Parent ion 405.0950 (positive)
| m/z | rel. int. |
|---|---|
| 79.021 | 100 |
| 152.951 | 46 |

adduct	[M+Na]+
formula	C21H18O7
instrument	Orbitrap ID-X
collision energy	60% (normalized)
